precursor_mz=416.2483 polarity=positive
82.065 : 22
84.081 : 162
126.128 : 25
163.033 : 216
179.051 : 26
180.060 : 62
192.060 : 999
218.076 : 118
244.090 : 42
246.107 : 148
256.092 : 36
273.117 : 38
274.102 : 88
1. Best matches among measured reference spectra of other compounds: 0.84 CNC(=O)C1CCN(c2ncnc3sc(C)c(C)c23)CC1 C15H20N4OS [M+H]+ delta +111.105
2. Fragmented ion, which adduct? [M+H]+
3. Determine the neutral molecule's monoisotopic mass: 415.2406
4. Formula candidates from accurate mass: C22H33N5OS (+1.1 ppm), C21H35ClFN3O2 (+2.0 ppm), C22H36F2NO2P (-10.0 ppm); 59 CHNOPSFCl formulas within 10 ppm
5. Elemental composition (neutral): C22H33N5OS
6. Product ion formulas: 192.060 C9H10N3S+; 163.033 C8H7N2S+; 84.081 C5H10N+
7. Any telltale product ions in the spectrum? 84.081 = tetrahydropyridinium (piperidine type)
8. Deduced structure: Cc1sc2ncnc(N3CCC(C(=O)NC4CN(C(C)C)CC4C)CC3)c2c1C
9. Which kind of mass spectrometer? Bruker timsTOF Pro 2
10. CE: 60 eV
11. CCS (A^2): 196.3
